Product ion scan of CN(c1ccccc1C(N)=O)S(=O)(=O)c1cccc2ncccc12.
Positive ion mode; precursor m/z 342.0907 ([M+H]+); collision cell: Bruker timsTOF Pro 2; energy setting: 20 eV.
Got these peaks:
Peak m/z	rel_int
105.057	2.6
128.050	5.3
129.058	3.7
133.053	5.4
150.079	71.1
192.012	4.3
261.103	100.0
325.065	53.1
327.065	5.4
342.092	26.2
CCS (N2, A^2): 169.8
